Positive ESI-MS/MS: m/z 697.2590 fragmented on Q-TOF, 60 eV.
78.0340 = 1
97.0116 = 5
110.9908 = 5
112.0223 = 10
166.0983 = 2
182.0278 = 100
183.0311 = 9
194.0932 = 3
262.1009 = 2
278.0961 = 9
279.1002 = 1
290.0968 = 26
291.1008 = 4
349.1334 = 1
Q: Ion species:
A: [2M+H]+
Q: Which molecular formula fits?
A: C16H20N4O3S
Q: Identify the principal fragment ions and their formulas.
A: 278.0961 C13H16N3O2S+, 112.0223 C5H6NS+, 110.9908 C5H3OS+, 97.0116 C5H5S+
Q: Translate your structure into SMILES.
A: CC(=O)NCc1ccc(C(=O)N2CCC(c3nc(C)no3)CC2)s1
Q: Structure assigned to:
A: N-({5-[4-(3-methyl-1,2,4-oxadiazol-5-yl)piperidine-1-carbonyl]thiophen-2-yl}methyl)acetamide
